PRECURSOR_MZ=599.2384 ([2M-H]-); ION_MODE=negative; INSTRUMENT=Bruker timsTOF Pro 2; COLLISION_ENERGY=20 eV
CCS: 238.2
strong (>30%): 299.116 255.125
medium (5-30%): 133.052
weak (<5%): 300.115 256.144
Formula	C15H16N4O3
Groups	carboxylic acid, amide, benzene ring
Smiles	c1cc2[nH]nnc2cc1NC(=O)C1(C(=O)O)CC2(CCC2)C1
